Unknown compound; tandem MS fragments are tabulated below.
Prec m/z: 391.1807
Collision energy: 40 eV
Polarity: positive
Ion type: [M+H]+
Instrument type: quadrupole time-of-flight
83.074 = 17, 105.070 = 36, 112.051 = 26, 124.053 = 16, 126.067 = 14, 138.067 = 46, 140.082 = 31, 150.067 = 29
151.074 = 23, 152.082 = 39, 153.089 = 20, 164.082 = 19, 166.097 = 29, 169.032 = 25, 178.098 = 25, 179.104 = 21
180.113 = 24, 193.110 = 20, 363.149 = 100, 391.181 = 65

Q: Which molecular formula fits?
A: C19H26N4O3S
Q: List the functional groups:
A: aniline nitrogen, sulfonamide, benzene ring, pyrimidine
Q: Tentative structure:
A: CCOc1ccnc(N2CCCN(S(=O)(=O)c3ccc(C)c(C)c3)CC2)n1
